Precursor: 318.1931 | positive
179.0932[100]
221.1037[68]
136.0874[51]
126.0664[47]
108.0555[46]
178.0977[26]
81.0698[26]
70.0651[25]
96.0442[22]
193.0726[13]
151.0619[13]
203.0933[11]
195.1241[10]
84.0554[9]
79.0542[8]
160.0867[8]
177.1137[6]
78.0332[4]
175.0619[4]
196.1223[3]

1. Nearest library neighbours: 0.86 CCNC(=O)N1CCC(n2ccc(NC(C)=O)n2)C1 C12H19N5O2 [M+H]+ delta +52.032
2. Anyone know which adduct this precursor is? [M+H]+
3. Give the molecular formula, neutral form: C16H23N5O2
4. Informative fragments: 70.0651 = pyrrolinium (proline/pyrrolidine immonium)
5. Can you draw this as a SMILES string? CC(=O)Nc1ccn(C2CCN(C(=O)NC3C=CCCC3)C2)n1
6. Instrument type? Bruker timsTOF Pro 2
7. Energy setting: 40 eV
8. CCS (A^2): 172.3
